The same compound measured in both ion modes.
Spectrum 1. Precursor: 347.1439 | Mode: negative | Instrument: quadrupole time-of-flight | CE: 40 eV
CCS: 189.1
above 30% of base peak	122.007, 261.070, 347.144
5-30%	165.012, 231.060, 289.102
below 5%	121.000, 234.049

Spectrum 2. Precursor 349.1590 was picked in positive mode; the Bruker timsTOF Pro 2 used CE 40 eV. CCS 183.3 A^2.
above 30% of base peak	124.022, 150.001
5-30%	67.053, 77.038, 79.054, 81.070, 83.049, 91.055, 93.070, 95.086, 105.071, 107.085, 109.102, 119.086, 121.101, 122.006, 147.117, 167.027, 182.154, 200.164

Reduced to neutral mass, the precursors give 348.1512 from 347.1439 as [M-H]-; 348.1517 from 349.1590 as [M+H]+.
Molecular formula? C18H24N2O3S. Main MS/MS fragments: from the [M+H]+ precursor, 150.001 C7H4NOS+, 124.022 C6H6NS+, 121.101 C9H13+, 93.070 C7H9+, 83.049 C5H7O+. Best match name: N-{[1-(hydroxymethyl)cyclobutyl](oxan-4-yl)methyl}-4H-thieno[3,2-b]pyrrole-5-carboxamide. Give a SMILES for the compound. O=C(NC(C1CCOCC1)C1(CO)CCC1)c1cc2sccc2[nH]1.
